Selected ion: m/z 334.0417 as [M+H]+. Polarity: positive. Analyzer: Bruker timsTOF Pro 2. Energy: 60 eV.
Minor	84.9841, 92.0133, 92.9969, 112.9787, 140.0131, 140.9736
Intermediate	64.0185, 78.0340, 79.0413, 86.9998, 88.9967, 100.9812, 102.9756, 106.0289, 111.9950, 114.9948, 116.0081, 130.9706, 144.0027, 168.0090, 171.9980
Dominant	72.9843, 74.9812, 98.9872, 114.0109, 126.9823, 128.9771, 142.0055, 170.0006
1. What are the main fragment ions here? 170.0006 C7H5ClNO2+; 142.0055 C6H5ClNO+; 126.9823 C5H2ClNO+; 114.0109 C5H5ClN+; 111.9950 C5H3ClN+; 98.9872 C4H2ClN+; 79.0413 C5H5N+; 78.0340 C5H4N+
2. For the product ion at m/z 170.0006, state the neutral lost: C8H8N2S
3. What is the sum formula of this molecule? C15H12ClN3O2S
4. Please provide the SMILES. COc1ncc(C(=O)N(C)c2nc3ccccc3s2)cc1Cl
